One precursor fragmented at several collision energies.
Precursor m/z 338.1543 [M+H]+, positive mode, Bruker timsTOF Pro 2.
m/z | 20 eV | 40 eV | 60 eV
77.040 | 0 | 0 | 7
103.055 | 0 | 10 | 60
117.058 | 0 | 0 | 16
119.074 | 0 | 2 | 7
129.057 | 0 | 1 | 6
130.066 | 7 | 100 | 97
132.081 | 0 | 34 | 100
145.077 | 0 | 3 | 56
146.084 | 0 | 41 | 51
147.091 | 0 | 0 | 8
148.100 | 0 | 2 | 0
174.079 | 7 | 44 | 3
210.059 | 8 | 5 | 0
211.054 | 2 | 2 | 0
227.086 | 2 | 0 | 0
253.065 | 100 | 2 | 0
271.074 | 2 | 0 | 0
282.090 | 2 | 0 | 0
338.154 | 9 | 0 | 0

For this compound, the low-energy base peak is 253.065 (C11H13N2O3S+) and the high-energy base peak is 132.081 (C9H10N+).
Deduce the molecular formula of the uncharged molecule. C16H23N3O3S. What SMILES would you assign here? CC(C)=CCNC(=O)N1CCc2c(cccc2NS(C)(=O)=O)C1. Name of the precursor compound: 5-methanesulfonamido-N-(3-methylbut-2-en-1-yl)-1,2,3,4-tetrahydroisoquinoline-2-carboxamide.
